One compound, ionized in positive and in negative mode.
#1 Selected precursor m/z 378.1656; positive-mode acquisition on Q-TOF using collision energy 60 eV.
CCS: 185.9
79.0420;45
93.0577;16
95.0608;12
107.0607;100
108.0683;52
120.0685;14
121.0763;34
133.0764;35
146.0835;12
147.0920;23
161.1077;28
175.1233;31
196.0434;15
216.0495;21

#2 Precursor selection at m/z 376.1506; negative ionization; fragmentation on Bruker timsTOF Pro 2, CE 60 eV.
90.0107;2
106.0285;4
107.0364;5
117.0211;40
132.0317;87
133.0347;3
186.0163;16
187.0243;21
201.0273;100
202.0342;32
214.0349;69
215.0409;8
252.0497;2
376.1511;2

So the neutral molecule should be 377.1583 from 378.1656 as [M+H]+; 377.1579 from 376.1506 as [M-H]-.
FORMULA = C17H18F3N7
FRAGMENTS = from the [M-H]- precursor, 214.0349 C7H3F3N5-; 187.0243 C6H2F3N4-; 132.0317 C5H2N5-; 117.0211 C5HN4-
SMILES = FC(F)(F)c1nc(NCC2CCN(c3ccncc3)CC2)c2nc[nH]c2n1
